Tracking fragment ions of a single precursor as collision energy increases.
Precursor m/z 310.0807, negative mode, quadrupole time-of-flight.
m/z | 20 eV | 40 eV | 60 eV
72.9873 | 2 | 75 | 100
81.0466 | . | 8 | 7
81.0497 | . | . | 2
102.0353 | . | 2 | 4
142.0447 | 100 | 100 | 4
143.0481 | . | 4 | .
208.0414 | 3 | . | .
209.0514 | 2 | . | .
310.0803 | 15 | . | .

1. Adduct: [M-H]-
2. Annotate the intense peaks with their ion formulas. 142.0447 C5H8N3S-
3. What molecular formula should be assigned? C12H17N5OS2
4. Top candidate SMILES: CCCc1nnc(NC(=O)NCc2nc(C)c(C)s2)s1
